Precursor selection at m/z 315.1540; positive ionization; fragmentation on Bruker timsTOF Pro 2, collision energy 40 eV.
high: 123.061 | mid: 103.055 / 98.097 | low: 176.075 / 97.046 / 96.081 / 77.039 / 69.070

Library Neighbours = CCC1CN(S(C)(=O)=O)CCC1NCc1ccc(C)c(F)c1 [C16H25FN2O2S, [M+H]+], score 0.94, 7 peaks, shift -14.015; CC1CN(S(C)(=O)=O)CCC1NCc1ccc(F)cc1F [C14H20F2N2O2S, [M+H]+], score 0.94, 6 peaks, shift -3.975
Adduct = [M+H]+
Neutral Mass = 314.1464
Candidate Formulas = C15H20F6 (-0.6 ppm), C15H23FN2O2S (+0.9 ppm), C17H27ClOS (-1.2 ppm), C12H25Cl2FN4 (+8.6 ppm), C11H19FN8S (+9.5 ppm); 39 CHNOPSFCl formulas within 10 ppm
Formula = C15H23FN2O2S
Precursor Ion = C15H24FN2O2S+
Fragments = 123.061 C8H8F+, 98.097 C6H12N+, 96.081 C6H10N+
Groups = secondary amine; sulfonamide; benzene ring; piperidine; aryl fluoride
Smiles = Cc1ccc(CNC2CCN(S(C)(=O)=O)CC2C)cc1F
